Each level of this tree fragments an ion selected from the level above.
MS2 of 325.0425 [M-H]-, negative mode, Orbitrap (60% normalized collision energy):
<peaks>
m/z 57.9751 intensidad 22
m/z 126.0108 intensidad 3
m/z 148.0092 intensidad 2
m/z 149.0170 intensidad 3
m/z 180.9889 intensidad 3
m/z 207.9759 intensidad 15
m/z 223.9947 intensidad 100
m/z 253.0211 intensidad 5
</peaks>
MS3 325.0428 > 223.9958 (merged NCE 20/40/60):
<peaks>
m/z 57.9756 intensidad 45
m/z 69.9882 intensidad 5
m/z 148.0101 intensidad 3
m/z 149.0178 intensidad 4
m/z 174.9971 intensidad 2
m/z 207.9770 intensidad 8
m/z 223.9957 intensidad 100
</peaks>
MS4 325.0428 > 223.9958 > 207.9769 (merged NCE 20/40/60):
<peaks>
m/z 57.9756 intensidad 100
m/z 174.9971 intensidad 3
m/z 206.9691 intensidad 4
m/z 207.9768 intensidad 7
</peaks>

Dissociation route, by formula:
C12H13N4O3S2- -(C4H7NO2)-> C8H6N3OS2- -(H2N)-> C8H4N2OS2-
Top-ranked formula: C12H14N4O3S2. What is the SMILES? CCOC(=O)N1CCc2c(sc3[nH]c(=S)n(N)c(=O)c23)C1.
